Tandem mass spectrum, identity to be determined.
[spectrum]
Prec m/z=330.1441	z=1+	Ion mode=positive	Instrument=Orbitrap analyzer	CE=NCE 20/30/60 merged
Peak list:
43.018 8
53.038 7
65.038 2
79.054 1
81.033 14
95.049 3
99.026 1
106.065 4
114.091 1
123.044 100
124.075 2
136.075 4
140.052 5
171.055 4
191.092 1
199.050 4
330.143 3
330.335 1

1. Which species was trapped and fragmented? [M+H]+
2. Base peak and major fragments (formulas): 123.044 C7H7O2+; 81.033 C5H5O+; 53.038 C4H5+
3. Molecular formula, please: C17H19N3O4
4. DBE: 10
5. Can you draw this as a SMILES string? Cc1cc(C(=O)N2CCN(C(=O)c3ncccc3O)CC2)c(C)o1
